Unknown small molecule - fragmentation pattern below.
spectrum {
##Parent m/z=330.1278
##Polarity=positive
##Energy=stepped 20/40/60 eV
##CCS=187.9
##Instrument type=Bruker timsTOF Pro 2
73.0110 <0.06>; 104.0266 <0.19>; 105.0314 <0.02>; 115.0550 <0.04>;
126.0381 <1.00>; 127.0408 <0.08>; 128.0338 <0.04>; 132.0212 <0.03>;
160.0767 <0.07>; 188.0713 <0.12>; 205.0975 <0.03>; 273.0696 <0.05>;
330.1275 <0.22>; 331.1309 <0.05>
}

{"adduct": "[M+H]+", "formula": "C17H19N3O2S", "smiles": "Cc1csc(CCNC(=O)c2ccc(C(=O)NC3CC3)cc2)n1"}
